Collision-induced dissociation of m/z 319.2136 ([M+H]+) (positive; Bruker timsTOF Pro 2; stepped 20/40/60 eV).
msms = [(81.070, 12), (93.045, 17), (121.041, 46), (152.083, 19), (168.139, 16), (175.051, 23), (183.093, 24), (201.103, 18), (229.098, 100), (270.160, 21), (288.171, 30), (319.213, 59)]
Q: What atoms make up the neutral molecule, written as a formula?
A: C17H26N4O2
Q: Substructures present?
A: amide; aniline nitrogen; pyridine
Q: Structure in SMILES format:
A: CNC(=O)c1cccnc1NC1CCCC(C(=O)NC(C)C)C1
